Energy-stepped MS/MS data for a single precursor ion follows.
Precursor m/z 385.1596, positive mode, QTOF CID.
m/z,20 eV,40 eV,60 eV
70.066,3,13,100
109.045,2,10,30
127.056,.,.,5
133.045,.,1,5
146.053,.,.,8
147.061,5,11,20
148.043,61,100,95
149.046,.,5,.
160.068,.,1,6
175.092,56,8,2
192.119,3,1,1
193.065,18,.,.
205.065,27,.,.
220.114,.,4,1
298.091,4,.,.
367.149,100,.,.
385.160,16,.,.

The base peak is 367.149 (C18H24FN2O3S+) when the collision energy is low and 70.066 (C4H8N+) when it is high.
- Which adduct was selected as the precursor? [M+H]+
- Major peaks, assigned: 367.149 C18H24FN2O3S+, 175.092 C12H12F+, 148.043 C5H10NO2S+, 147.061 C10H8F+, 109.045 C7H6F+, 70.066 C4H8N+
- Deduce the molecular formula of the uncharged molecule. C18H25FN2O4S
- Proposed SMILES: CS(=O)(=O)N1CCCC1C(=O)N1CCC(O)(Cc2cccc(F)c2)CC1
